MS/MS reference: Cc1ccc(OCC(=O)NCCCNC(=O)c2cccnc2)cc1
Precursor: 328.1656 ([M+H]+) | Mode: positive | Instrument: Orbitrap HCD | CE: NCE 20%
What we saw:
106.029/0.03 C6H4NO+; 163.087/0.31 C9H11N2O+; 192.113/0.03 C10H14N3O+; 205.134/0.32 C12H17N2O+; 206.118/0.30 C12H16NO2+; 310.155/0.03 C18H20N3O2+; 328.166/1.00 C18H22N3O3+
